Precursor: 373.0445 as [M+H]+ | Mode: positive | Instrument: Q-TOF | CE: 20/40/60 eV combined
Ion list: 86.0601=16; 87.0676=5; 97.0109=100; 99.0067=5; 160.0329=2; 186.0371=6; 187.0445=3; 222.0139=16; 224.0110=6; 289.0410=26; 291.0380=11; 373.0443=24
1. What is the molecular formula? C15H17ClN2O3S2
2. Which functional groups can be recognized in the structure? aniline nitrogen, sulfonamide, benzene ring, morpholine, thiophene, aryl chloride
3. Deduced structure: O=S(=O)(c1cc(NCc2cccs2)ccc1Cl)N1CCOCC1
4. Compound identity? 4-chloro-3-(morpholine-4-sulfonyl)-N-[(thiophen-2-yl)methyl]aniline
